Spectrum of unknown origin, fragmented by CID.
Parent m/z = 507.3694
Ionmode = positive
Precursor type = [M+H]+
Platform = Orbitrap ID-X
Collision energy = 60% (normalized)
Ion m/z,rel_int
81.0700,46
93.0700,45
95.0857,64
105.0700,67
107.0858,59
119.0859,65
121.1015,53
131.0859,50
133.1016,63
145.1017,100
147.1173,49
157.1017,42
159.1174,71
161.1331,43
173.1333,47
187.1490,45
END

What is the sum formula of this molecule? C30H50O6
Tentative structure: CC1(C)CC2C3=CCC4C5(C)CCC(O)C(C)(CO)C5CCC4(C)C3(C)CC(O)C2(CO)C(O)C1O
Known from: Gymnema sylvestre, Camellia sasanqua, Camellia oleifera, Aesculus indica and others
